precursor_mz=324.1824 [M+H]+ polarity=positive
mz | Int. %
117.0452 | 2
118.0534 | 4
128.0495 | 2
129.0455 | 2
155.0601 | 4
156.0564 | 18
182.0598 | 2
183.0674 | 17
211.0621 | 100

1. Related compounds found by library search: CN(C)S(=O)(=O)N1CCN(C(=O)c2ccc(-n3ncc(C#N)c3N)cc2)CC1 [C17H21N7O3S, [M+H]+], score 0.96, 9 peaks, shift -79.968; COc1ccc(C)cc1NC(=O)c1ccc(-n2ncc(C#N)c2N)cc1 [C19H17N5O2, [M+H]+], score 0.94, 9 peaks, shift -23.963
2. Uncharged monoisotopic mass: 323.1746
3. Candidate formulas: C18H21N5O (+1.6 ppm), C10H25N7O3S (+3.6 ppm), C12H23F2N5O3 (-5.5 ppm), C13H27FN3O3P (-7.1 ppm), C15H25N5OS (-8.8 ppm); 23 CHNOPSFCl formulas within 10 ppm
4. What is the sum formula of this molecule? C18H21N5O
5. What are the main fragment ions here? 211.0621 C11H7N4O+, 183.0674 C10H7N4+, 156.0564 C9H6N3+
6. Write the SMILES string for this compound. CC(C)C1CCCN1C(=O)c1ccc(-n2ncc(C#N)c2N)cc1
7. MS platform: Bruker timsTOF Pro 2
8. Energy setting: 40 eV
9. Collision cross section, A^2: 187.0
